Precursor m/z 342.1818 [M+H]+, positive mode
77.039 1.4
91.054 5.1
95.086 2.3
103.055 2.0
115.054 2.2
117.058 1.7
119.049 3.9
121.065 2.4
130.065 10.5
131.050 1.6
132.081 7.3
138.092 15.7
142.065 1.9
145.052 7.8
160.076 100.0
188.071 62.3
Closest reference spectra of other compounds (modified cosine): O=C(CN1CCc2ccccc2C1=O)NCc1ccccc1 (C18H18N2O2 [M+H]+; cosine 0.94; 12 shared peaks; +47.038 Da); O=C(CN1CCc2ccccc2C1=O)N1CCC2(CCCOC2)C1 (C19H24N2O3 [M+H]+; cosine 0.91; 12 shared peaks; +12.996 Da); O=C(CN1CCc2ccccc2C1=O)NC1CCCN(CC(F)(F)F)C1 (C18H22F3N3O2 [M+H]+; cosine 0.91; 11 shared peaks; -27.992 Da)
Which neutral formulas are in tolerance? C19H23N3O3 (+1.7 ppm), C9H21F2N9O3 (+2.9 ppm), C17H28NO4P (-3.1 ppm); 40 CHNOPSFCl formulas within 10 ppm
Chemical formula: C19H23N3O3
Molecular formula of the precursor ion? C19H24N3O3+
Interpret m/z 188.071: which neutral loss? C8H14N2O
Report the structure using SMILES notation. O=C1CC2(NC(=O)CN3CCc4ccccc4C3=O)CCCCC2N1
State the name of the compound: rac-N-[(3aR,7aS)-2-oxo-octahydro-1H-indol-3a-yl]-2-(1-oxo-1,2,3,4-tetrahydroisoquinolin-2-yl)acetamide
Which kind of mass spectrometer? Bruker timsTOF Pro 2
Energy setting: stepped 20/40/60 eV
Collision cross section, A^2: 180.8
